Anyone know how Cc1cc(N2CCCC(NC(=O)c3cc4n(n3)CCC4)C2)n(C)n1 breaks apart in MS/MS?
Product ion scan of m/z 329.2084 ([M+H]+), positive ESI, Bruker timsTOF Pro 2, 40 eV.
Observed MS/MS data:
329.209=0.04, 218.129=0.05, 178.134=1.00, 163.111=0.06, 150.103=0.11, 147.092=0.02, 137.107=0.03, 136.087=0.03, 135.056=0.59, 134.071=0.02, 124.087=0.13, 122.072=0.08, 110.072=0.19, 109.076=0.06, 83.060=0.04
Collision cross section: 181.1
